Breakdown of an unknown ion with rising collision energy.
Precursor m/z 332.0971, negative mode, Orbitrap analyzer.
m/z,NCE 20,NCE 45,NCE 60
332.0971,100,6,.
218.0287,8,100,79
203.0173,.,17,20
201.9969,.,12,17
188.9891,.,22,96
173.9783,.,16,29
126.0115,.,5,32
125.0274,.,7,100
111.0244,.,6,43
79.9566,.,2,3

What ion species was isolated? [M-H]-. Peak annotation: 218.0287 C8H9FNO3S-. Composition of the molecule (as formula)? C14H20FNO5S. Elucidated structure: C(NS(=O)(=O)c1ccc(OCC)c(F)c1)C1(O)CCOCC1.
